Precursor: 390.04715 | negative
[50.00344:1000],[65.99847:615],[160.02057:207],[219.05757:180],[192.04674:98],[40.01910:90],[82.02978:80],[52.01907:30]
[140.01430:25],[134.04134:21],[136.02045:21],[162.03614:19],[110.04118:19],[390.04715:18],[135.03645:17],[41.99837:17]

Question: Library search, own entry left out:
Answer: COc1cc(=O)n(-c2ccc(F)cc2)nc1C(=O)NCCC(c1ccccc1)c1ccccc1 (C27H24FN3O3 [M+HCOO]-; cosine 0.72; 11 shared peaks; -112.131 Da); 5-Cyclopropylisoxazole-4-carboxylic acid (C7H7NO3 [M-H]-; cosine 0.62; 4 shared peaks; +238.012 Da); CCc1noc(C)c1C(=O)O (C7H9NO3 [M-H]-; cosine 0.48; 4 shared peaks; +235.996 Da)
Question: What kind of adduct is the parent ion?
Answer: [M-H]-
Question: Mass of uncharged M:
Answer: 391.0535
Question: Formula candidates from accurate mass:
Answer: C13H15ClF5N3OS (-0.1 ppm), C18H12ClF2N3O3 (+2.3 ppm), C12H23Cl2N3O3S2 (-3.5 ppm), C15H16Cl2F5NO (+3.9 ppm); 96 CHNOPSFCl formulas within 5 ppm
Question: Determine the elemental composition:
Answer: C18H12ClF2N3O3
Question: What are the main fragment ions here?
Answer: 219.05757 C11H8FN2O2-
Question: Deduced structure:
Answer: COc1cc(=O)n(-c2ccc(F)cc2)nc1C(=O)Nc1ccc(F)c(Cl)c1
Question: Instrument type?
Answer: Orbitrap ID-X, MSn scans merged into one pseudo-MS2
Question: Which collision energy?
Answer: merged NCE 20/30/40/60
